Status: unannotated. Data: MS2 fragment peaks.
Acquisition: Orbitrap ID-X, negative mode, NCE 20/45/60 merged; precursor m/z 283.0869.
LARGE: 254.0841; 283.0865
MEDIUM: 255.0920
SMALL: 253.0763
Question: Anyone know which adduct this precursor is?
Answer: [M-H]-
Question: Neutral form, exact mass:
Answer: 284.0950
Question: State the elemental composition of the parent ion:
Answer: C19H11N2O-
Question: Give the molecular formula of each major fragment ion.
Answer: 255.0920 C18H11N2-, 254.0841 C18H10N2-, 253.0763 C18H9N2-
Question: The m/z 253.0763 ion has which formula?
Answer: C18H9N2-
Question: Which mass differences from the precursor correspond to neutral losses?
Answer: CO (carbon monoxide) to 255.0920, CH2O (formaldehyde) to 253.0763
Question: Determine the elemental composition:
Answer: C19H12N2O
Question: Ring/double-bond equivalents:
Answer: 15
Question: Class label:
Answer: Carbazoles
Question: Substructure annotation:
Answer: aldehyde, benzene ring, indole
Question: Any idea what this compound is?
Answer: FICZ
Question: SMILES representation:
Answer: O=Cc1c2[nH]c3ccccc3c2cc2[nH]c3ccccc3c12
